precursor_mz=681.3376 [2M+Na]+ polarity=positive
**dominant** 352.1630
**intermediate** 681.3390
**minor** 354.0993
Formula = C18H23N3O3
Fragments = 352.1630 C18H23N3NaO3+
Instrument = Bruker timsTOF Pro 2
Collision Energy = 20 eV
Ccs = 260.6
